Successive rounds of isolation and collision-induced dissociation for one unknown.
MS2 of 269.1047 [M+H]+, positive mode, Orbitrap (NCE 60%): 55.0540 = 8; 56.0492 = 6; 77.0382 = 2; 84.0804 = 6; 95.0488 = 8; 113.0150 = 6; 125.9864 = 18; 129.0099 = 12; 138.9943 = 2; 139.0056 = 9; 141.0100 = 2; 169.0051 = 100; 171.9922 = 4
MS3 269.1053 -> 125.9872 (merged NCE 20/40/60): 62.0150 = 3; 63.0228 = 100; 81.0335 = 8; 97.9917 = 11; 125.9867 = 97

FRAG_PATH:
C13H18ClN2O2+ -(C7H15N2O)-> C6H3ClO+
What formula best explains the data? C13H17ClN2O2. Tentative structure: COc1cc(Cl)ccc1C(=O)NC1CCNCC1.
